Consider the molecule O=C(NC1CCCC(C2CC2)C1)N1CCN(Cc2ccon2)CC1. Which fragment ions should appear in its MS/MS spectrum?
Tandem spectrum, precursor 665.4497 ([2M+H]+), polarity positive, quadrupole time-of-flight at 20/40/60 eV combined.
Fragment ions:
333.228 (0.62)[C18H29N4O2+]  194.095 (0.05)  168.114 (1.00)[C8H14N3O+]  125.071 (0.06)[C6H9N2O+]  99.091 (0.05)[C5H11N2+]
CCS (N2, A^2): 266.7
